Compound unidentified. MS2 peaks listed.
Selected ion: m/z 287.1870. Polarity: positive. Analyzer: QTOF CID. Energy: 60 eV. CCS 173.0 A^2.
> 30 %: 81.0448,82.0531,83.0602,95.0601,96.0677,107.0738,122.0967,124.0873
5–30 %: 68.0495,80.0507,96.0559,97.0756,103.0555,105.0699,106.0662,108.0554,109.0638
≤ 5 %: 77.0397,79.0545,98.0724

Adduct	[M+H]+
Neutral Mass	286.1794
Precursor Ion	C16H23N4O+
Fragments	124.0873 C6H10N3+, 107.0738 C7H9N+, 83.0602 C4H7N2+
Formula	C16H22N4O
Rdbe	8
Groups	amide, aniline nitrogen, benzene ring, pyrazole
Smiles	Cc1cccc(NC(=O)CC(C)Nc2cnn(C)c2)c1C
